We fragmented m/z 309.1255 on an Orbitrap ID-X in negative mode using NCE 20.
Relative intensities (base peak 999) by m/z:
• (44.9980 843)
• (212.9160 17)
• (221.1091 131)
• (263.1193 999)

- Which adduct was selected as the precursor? [M+HCOO]-
- Formula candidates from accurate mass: C14H17FN2O2 (-0.4 ppm), C15H21O2P (-2.3 ppm), C9H18ClFN6 (+2.8 ppm), C7H17FN8S (-3.0 ppm), C16H21ClO (-3.0 ppm); 8 CHNOPSFCl formulas within 5 ppm
- What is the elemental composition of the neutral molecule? C14H17FN2O2
- formula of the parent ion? C15H18FN2O4-
- SMILES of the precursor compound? CC(=O)N1CCC(NC(=O)c2ccc(F)cc2)CC1
